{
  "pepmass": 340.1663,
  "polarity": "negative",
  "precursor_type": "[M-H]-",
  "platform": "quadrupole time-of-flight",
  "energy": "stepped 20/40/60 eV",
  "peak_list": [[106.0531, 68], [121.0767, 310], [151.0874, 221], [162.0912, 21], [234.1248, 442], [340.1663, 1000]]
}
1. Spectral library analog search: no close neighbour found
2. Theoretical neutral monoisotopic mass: 341.1739
3. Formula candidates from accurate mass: C19H23N3O3 (-1.1 ppm), C12H20FN9O2 (+3.5 ppm), C9H24FN9O2S (-6.4 ppm); 43 CHNOPSFCl formulas within 10 ppm
4. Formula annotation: C19H23N3O3
5. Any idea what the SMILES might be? CC1CN(C(=O)c2c[nH]nc2C2CCOCC2)Cc2ccccc2O1
